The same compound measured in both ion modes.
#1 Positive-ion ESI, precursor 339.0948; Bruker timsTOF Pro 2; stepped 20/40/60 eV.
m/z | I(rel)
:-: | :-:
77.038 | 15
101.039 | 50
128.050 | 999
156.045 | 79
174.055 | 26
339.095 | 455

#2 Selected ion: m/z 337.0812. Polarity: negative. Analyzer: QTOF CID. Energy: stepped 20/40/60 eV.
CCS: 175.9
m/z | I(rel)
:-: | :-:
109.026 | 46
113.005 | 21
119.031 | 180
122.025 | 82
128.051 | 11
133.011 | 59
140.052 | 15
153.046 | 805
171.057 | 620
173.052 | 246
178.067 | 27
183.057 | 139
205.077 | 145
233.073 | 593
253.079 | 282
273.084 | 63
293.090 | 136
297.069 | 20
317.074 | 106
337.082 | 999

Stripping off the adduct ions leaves 338.0875 from 339.0948 as [M+H]+; 338.0885 from 337.0812 as [M-H]-.
- Neutral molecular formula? C16H13F3N2O3
- Write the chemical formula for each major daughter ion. from the [M+H]+ precursor, 156.045 C10H6NO+, 128.050 C9H6N+
- 2D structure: O=C(O)C1CN(C(=O)c2ccc3ccccc3n2)CC1C(F)(F)F
- Identify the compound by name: (3S,4S)-1-(quinoline-2-carbonyl)-4-(trifluoromethyl)pyrrolidine-3-carboxylic acid
